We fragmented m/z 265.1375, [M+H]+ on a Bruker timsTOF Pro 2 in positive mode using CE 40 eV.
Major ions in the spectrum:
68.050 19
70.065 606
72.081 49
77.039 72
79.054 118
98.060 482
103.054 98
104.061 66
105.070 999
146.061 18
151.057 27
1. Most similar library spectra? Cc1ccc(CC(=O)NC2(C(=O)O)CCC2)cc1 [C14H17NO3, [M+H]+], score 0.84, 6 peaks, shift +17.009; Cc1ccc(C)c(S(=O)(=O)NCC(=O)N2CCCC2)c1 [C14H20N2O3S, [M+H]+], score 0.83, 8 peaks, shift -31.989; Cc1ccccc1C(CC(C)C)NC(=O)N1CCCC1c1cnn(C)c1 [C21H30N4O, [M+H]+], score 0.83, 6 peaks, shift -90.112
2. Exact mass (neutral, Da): 264.1296
3. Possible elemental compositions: C11H21FN2O2S (-2.1 ppm), C14H20N2OS (+2.2 ppm), C12H25O2PS (-4.0 ppm), C16H21ClO (+8.1 ppm), C7H17FN8S (+8.1 ppm); 16 CHNOPSFCl formulas within 10 ppm
4. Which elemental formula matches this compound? C14H20N2OS
5. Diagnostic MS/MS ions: 77.039 = phenyl, 70.065 = pyrrolinium (proline/pyrrolidine immonium)
6. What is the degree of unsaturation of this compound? 6
7. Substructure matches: urea, thioether, benzene ring, pyrrolidine
8. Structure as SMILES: CSCc1cccc(CNC(=O)N2CCCC2)c1
